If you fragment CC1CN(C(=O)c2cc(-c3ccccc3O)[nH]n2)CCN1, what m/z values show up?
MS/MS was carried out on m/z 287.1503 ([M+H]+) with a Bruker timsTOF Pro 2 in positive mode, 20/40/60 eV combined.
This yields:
(77.039, 75) (C6H5+)
(101.108, 54) (C5H13N2+)
(103.055, 88)
(104.051, 135)
(131.051, 134)
(132.046, 167)
(186.067, 176) (C10H8N3O+)
(187.051, 999) (C10H7N2O2+)
(230.093, 379) (C12H12N3O2+)
(244.109, 72) (C13H14N3O2+)
(270.126, 43) (C15H16N3O2+)
(287.151, 627) (C15H19N4O2+)
